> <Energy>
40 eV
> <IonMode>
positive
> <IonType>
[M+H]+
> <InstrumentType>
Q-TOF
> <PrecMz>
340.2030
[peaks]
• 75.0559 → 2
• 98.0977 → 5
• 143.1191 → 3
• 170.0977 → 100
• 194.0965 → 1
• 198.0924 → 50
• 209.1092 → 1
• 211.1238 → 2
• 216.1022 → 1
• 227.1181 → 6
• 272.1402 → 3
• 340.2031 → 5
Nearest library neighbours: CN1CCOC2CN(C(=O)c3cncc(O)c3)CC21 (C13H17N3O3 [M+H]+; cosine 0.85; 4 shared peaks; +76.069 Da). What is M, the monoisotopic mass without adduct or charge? 339.1947. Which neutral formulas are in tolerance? C17H26FN3O3 (-0.3 ppm), C20H25N3O2 (+3.1 ppm), C12H29N5O4S (+5.0 ppm); 27 CHNOPSFCl formulas within 10 ppm. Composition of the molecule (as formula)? C20H25N3O2. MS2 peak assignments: 227.1181 C14H15N2O+; 198.0924 C13H12NO+; 170.0977 C12H12N+; 143.1191 C7H15N2O+; 98.0977 C6H12N+. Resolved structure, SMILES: Cc1nc2ccccc2c(C)c1CC(=O)N(CC(N)=O)C1CCCC1.
